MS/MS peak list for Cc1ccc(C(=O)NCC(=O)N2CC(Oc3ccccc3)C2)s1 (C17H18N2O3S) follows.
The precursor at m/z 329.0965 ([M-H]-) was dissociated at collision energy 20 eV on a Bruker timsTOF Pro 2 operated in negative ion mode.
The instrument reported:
strong (>30%): 93.0348 [C6H5O-]
medium (5-30%): 97.0112 [C5H5S-] 235.0514
weak (<5%): 140.0165 [C6H6NOS-]
